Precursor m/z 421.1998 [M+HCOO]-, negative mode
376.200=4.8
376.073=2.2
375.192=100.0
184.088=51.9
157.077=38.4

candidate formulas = C21H24N6O (+1.2 ppm), C19H29N4O2P (-3.2 ppm), C19H34FO2PS (+3.9 ppm); 61 CHNOPSFCl formulas within 10 ppm
formula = C21H24N6O
fragments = 375.192 C21H23N6O-; 184.088 C11H10N3-; 157.077 C10H9N2-
groups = urea, benzene ring, pyrazole
smiles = O=C(NCc1ccn(C2CCCC2)n1)N1Cc2cnn(-c3ccccc3)c2C1
instrument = Bruker timsTOF Pro 2
collision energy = stepped 20/40/60 eV
ccs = 211.2
